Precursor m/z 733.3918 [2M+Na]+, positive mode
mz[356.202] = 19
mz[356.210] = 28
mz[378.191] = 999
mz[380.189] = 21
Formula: C19H25N5O2
Fragments: 378.191 C19H25N5NaO2+
Instrument: Bruker timsTOF Pro 2
Collision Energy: 20 eV
Ccs: 253.8
